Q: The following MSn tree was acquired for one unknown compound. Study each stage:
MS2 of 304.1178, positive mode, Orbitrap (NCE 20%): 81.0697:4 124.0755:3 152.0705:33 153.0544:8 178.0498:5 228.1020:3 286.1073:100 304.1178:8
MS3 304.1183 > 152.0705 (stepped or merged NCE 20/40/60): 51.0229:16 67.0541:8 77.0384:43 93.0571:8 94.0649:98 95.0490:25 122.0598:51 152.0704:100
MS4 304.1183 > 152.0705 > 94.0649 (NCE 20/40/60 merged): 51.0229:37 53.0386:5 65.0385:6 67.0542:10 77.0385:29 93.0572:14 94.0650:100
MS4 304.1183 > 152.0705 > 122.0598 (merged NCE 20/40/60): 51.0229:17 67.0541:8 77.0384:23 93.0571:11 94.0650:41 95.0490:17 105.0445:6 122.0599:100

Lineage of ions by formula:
C16H18NO5+ -(C8H8O3)-> C8H10NO2+ -(C2H2O2)-> C6H8N+
C16H18NO5+ -(C8H8O3)-> C8H10NO2+ -(CH2O)-> C7H8NO+
Determine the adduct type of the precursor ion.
[M+H]+
Which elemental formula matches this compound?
C16H17NO5
Output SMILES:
c1c(NC(=O)C2CC=CCC2C(=O)O)c(C)cc2c1OCO2
